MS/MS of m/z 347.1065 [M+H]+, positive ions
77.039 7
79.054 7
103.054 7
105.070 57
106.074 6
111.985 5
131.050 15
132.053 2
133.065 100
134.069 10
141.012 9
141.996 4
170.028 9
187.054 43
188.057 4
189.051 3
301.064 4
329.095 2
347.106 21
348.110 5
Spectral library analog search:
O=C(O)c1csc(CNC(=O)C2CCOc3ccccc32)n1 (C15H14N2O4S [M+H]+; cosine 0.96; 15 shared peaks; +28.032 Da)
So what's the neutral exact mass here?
346.0987
Formula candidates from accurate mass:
C17H18N2O4S (+1.4 ppm), C14H19FN2O5S (-1.9 ppm), C15H20FO6P (+3.1 ppm), C15H15FN6OS (-5.7 ppm), C13H24ClFO5S (-7.2 ppm); 94 CHNOPSFCl formulas within 10 ppm
Formula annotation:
C17H18N2O4S
Interpreted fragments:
133.065 C9H9O+; 131.050 C9H7O+; 105.070 C8H9+
Which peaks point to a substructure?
77.039 = phenyl
Can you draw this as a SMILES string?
O=C(NCc1nc(C(=O)OCC)cs1)C1CCOc2ccccc21
MS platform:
Bruker timsTOF Pro 2
CE:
stepped 20/40/60 eV
Collision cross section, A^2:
181.3
